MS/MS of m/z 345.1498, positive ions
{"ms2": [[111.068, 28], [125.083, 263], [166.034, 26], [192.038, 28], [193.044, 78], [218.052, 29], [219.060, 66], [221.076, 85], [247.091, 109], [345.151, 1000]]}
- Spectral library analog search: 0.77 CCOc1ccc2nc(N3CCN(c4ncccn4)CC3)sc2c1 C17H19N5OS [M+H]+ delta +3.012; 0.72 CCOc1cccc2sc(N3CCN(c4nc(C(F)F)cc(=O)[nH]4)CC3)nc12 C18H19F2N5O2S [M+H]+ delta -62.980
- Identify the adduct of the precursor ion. [M+H]+
- Theoretical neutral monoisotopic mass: 344.1419
- Which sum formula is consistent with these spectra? C16H20N6OS
- Give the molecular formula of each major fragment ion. 247.091 C13H15N2OS+; 221.076 C11H13N2OS+; 125.083 C5H9N4+
- Which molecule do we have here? 6-ethoxy-2-[4-(4-methyl-4H-1,2,4-triazol-3-yl)piperazin-1-yl]-1,3-benzothiazole
- Top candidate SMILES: N1(c2nncn2C)CCN(c2nc3ccc(OCC)cc3s2)CC1
- MS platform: Bruker timsTOF Pro 2
- Collision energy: 20/40/60 eV combined
- CCS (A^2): 180.9
